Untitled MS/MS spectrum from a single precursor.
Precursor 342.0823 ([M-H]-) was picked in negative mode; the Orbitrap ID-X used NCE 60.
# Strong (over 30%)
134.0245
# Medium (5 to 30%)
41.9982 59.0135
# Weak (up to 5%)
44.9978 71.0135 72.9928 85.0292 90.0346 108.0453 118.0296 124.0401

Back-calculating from [M-H]-, 342.0823 + 1.0073 yields a neutral mass of 343.0896 Da.
Exam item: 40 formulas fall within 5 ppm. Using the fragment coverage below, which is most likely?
C13H12F3N5O3 +1.0 ppm, 100%
C14H17NO9 -2.2 ppm, 100%
C10H13F4N5O4 -2.3 ppm, 100%
Fragment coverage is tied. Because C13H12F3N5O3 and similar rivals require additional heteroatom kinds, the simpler C14H17NO9 is chosen (-2.2 ppm; RDBE 7).
Top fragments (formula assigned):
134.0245 C7H4NO2-, loss of C7H12O7
108.0453 C6H6NO-, loss of C8H10O8
72.9928 C2HO3-, loss of C12H15NO6
59.0135 C2H3O2-, loss of C12H13NO7; acetate or sugar cross-ring ion
41.9982 CNO-, loss of C13H16O8; cyanate
Assign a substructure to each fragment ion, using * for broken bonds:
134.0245 *C(=O)N(O)c1ccccc1*
108.0453 *c1ccccc1N(*)O
Compound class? Organooxygen compounds / Carbohydrates and carbohydrate conjugates
Matched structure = DIBOA beta-D-glucoside, C14H17NO9, O=C1C(OC2OC(CO)C(O)C(O)C2O)Oc2ccccc2N1O
